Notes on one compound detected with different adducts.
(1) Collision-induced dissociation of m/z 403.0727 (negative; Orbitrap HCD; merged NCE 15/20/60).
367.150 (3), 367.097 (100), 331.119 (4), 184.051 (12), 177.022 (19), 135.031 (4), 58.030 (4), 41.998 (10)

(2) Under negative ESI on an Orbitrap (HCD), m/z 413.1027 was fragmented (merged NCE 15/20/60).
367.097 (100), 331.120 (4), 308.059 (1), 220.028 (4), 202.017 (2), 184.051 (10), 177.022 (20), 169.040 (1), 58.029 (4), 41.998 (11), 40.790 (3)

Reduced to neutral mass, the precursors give 368.1033 from 403.0727 as [M+Cl]-; 368.1045 from 413.1027 as [M+HCOO]-.
{"formula": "C19H17ClN4O2", "fragments": "from the [M+HCOO]- precursor, 367.097 C19H16ClN4O2-, 331.120 C19H15N4O2-, 184.051 C10H6N3O-, 177.022 C9H6ClN2-, 41.998 CNO-", "smiles": "[nH]1ncc(C(=O)NC(CC(N)=O)c2ccccc2)c1-c1ccccc1Cl"}
